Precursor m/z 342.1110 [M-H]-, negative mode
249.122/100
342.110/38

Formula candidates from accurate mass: C12H20F3N3O3S (+1.5 ppm), C14H27ClFNOS2 (-7.0 ppm), C14H18F5NO3 (-7.0 ppm); 67 CHNOPSFCl formulas within 10 ppm. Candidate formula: C12H20F3N3O3S. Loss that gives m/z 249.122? CH3NO2S. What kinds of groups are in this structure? amide; sulfonamide; piperidine; trifluoromethyl. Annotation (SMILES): CNS(=O)(=O)N1CCC(C(=O)NC2(C(F)(F)F)CCC2)CC1. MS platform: Bruker timsTOF Pro 2. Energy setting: 20 eV. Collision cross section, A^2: 178.7.
